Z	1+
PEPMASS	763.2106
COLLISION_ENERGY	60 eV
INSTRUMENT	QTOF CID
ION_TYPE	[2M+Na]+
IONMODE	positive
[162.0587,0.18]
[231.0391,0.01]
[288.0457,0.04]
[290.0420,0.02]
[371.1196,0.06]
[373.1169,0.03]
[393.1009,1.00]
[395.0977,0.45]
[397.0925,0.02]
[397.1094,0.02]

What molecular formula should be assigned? C17H23ClN2O3S. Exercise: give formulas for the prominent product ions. 393.1009 C17H23ClN2NaO3S+; 162.0587 C6H12NO2S+. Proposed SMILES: CS(=O)(=O)N1CCCCC1C(=O)N1CCC(c2ccc(Cl)cc2)C1.
